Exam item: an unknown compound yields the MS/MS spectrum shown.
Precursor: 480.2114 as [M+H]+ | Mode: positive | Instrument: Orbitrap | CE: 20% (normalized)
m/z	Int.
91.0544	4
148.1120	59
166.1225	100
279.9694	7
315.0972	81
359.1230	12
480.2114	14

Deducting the [M+H]+ adduct from the precursor gives 480.2114 - 1.0073 = 479.2041 Da.
Got 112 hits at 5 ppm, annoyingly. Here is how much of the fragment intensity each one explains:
C19H26FN9O5 +0.1 ppm, 97%
C20H30N7O5P -1.0 ppm, 97%
C21H30ClN7O4 -1.4 ppm, 97%
C28H34NO2PS -1.4 ppm, 97%
C26H29N3O6 -3.2 ppm, 97%
Rather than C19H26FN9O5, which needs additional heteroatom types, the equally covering C26H29N3O6 is selected (-3.2 ppm, RDBE 14).
Here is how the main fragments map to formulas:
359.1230 C18H19N2O6+, loss of C8H11N
315.0972 C16H15N2O5+, loss of C10H15NO
166.1225 C10H16NO+, loss of C16H14N2O5
148.1120 C10H14N+, loss of C16H16N2O6
91.0544 C7H7+, loss of C19H23N3O6; benzyl/tropylium
Structural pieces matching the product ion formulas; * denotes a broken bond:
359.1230 *CCOC(=O)C1=C(C)NC(C)=C(C(=O)OC)C1c1cccc([N+](=O)[O-])c1
315.0972 *C(=O)C1=C(C)NC(C)=C(C(=O)OC)C1c1cccc([N+](=O)[O-])c1
166.1225 *OCCN(C)Cc1ccccc1
148.1120 *CCN(C)Cc1ccccc1
The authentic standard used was Nicardipine, C26H29N3O6, SMILES COC(=O)C1=C(C)NC(C)=C(C(=O)OCCN(C)Cc2ccccc2)C1c1cccc([N+](=O)[O-])c1.
Ontology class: Pyridines and derivatives / Hydropyridines
